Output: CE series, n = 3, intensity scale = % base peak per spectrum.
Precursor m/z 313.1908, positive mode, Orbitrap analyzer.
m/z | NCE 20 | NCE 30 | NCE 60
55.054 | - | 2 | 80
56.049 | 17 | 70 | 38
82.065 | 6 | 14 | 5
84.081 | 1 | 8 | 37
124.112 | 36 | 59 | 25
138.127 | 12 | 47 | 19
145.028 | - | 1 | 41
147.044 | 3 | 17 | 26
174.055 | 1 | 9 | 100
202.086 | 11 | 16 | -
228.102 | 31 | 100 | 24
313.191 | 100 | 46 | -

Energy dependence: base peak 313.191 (C19H25N2O2+) at low CE -> 174.055 (C10H8NO2+) at high CE.
Q: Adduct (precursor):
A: [M+H]+
Q: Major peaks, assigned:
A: 228.102 C14H14NO2+; 202.086 C12H12NO2+; 174.055 C10H8NO2+; 147.044 C9H7O2+; 145.028 C9H5O2+; 138.127 C9H16N+; 124.112 C8H14N+; 84.081 C5H10N+
Q: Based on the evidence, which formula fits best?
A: C19H24N2O2
Q: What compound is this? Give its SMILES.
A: O=c1cc(N2CCC(N3CCCCC3)CC2)c2ccccc2o1
